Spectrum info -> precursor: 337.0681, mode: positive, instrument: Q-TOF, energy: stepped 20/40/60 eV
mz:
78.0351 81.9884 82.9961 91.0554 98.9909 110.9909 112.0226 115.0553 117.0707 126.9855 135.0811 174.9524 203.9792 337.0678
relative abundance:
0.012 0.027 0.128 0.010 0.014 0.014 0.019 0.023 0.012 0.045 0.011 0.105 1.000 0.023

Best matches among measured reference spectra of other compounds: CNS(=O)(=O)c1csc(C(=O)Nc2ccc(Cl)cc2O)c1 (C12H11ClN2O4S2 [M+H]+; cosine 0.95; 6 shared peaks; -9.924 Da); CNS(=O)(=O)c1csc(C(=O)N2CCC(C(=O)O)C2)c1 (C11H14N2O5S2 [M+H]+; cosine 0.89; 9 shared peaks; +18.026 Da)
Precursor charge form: [M+H]+
From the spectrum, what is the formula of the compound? C15H16N2O3S2
Ion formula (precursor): C15H17N2O3S2+
Which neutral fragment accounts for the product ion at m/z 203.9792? C9H11N
SMILES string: CNS(=O)(=O)c1csc(C(=O)NC2(c3ccccc3)CC2)c1
